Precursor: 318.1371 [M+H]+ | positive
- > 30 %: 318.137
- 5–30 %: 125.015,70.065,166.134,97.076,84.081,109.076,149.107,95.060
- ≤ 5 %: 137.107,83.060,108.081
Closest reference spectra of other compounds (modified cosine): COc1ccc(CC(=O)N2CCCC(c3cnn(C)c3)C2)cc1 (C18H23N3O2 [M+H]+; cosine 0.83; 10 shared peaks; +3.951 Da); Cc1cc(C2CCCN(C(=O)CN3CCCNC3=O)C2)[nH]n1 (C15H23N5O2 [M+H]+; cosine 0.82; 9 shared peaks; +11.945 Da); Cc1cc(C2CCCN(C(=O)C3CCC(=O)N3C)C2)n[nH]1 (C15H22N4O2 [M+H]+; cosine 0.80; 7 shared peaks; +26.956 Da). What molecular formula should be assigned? C17H20ClN3O. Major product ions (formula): 166.134 C9H16N3+, 125.015 C7H6Cl+, 97.076 C5H9N2+, 84.081 C5H10N+, 70.065 C4H8N+. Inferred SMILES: Cn1cncc1C1CCCN(C(=O)Cc2ccccc2Cl)C1. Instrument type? Orbitrap ID-X. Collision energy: NCE 20/45/60 merged.
